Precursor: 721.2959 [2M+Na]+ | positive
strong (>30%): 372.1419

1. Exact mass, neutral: 349.1525
2. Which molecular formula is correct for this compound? C18H23NO6
3. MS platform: Bruker timsTOF Pro 2
4. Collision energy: 40 eV
5. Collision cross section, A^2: 256.2
